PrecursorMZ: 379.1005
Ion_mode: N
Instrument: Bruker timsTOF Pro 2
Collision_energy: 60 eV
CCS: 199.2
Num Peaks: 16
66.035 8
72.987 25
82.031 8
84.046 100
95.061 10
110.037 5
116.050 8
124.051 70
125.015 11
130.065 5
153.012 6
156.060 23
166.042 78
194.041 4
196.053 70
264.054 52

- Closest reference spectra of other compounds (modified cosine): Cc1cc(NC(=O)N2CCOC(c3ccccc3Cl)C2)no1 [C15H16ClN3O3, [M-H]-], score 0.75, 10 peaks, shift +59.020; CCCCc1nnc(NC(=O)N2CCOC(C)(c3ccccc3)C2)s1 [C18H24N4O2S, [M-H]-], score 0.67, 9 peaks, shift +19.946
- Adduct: [M-H]-
- what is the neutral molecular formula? C17H21ClN4O2S
- What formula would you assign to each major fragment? 196.053 C10H11ClNO-; 166.042 C9H9ClN-; 84.046 C4H6NO-
- Putative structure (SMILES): CCCCc1nnc(NC(=O)N2CCOC(c3ccccc3Cl)C2)s1
- Compound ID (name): N-(5-butyl-1,3,4-thiadiazol-2-yl)-2-(2-chlorophenyl)morpholine-4-carboxamide
